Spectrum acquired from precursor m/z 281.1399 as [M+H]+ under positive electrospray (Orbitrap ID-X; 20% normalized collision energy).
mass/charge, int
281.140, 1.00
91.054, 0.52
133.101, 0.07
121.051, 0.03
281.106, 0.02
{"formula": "C16H16N4O", "smiles": "CCC(Cc1ccccc1)c1nc(-c2ncccn2)no1"}
